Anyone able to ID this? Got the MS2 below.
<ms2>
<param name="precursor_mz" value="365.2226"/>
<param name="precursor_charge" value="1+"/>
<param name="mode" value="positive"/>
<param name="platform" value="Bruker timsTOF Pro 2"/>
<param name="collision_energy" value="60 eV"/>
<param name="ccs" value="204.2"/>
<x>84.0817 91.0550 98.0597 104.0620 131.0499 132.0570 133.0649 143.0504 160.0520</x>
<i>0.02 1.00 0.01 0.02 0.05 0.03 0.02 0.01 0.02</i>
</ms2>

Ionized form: [M+H]+. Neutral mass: 364.2151. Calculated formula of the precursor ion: C23H29N2O2+. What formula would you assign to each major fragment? 131.0499 C9H7O+, 91.0550 C7H7+. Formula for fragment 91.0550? C7H7+. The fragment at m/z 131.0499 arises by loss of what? C14H22N2O. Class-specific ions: 91.0550 = benzyl/tropylium. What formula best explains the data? C23H28N2O2. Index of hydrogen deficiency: 11. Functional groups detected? amide, tertiary amine, benzene ring. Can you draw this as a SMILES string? C(Oc1ccc(C2CC2C(=O)N(C)CC2CN(C)C2)cc1)c1ccccc1.
